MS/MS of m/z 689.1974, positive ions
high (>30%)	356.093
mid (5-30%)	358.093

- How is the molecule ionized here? [2M+Na]+
- what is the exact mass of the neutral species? 333.1035
- Proposed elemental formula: C17H19NO4S
- Precursor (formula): C34H38N2NaO8S2+
- Which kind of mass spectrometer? Bruker timsTOF Pro 2
- Collision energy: 20 eV
- CCS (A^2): 263.1
